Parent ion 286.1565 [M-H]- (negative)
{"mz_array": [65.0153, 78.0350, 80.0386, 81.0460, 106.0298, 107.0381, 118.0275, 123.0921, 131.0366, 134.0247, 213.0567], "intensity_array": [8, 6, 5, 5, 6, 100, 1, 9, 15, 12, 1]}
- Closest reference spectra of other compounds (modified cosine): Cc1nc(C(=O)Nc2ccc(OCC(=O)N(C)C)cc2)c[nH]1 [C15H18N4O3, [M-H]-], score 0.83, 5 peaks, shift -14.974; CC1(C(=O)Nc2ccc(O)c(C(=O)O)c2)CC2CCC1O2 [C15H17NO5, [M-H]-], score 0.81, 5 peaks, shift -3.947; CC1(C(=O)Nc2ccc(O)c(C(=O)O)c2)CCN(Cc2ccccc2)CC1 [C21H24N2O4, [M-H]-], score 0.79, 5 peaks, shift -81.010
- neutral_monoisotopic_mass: 287.1634
- Which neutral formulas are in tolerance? C16H21N3O2 (+1.4 ppm), C14H26NO3P (-4.4 ppm), C11H22ClN7 (+4.4 ppm), C11H21F4N3O (+5.9 ppm); 14 CHNOPSFCl formulas within 10 ppm
- Deduce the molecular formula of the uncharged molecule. C16H21N3O2
- Give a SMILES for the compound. C(C)(C)Cc1cc(C(=O)Nc2ccc(OCC)cc2)[nH]n1
- Instrument: Bruker timsTOF Pro 2
- CE: 60 eV
- Collision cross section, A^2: 180.9
